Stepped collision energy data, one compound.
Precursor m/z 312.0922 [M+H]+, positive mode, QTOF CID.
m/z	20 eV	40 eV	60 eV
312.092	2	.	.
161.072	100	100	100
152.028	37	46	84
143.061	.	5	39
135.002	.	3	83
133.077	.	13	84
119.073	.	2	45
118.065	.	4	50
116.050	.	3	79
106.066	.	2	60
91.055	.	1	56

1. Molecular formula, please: C15H13N5OS
2. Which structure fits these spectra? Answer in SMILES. CC(Nc1ncnc2sccc12)c1ccc2[nH]c(=O)[nH]c2c1
